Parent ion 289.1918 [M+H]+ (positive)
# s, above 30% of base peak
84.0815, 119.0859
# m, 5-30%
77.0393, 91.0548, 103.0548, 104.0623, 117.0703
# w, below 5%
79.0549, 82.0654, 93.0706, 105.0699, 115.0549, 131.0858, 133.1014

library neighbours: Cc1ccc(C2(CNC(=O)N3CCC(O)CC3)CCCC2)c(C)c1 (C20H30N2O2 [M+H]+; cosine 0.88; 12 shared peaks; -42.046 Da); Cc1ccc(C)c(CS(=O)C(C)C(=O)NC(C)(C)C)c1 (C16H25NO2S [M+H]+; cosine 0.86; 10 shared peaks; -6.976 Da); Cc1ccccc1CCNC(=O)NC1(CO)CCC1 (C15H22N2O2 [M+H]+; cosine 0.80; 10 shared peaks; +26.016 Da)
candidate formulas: C17H24N2O2 (+2.6 ppm), C16H29ClO2 (-3.8 ppm), C12H24F4N2O (+7.1 ppm); 11 CHNOPSFCl formulas within 10 ppm
formula: C17H24N2O2
groups: amide, lactam, benzene ring
smiles: Cc1ccc(CCC(=O)NC2CCCCNC2=O)c(C)c1
name: 3-(2,4-dimethylphenyl)-N-(2-oxoazepan-3-yl)propanamide
instrument: Bruker timsTOF Pro 2
collision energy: 60 eV
ccs: 167.1
